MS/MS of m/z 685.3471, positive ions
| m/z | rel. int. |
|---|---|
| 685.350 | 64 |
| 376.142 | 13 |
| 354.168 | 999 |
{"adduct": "[2M+Na]+", "formula": "C19H25NO4", "instrument": "Bruker timsTOF Pro 2", "collision_energy": "20 eV", "ccs": "245.0"}
